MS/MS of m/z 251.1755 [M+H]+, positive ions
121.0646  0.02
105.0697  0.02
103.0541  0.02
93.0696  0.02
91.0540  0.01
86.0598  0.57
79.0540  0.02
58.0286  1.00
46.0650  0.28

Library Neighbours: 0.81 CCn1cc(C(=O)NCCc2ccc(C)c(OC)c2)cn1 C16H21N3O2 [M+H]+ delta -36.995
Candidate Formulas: C14H22N2O2 (+0.4 ppm), C7H22N8S (-2.4 ppm), C9H23ClN6 (+3.8 ppm), C11H23FN2O3 (-4.2 ppm)
Formula: C14H22N2O2
Fragments: 86.0598 C4H8NO+, 58.0286 C2H4NO+, 46.0650 C2H8N+
Rdbe: 5
Class: Phenoxy compounds
Groups: tertiary amine, carbamate, benzene ring
Name: rivastigmine
Smiles: CCN(C)C(=O)Oc1cccc(C(C)N(C)C)c1
Instrument: Orbitrap ID-X
Collision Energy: NCE 60
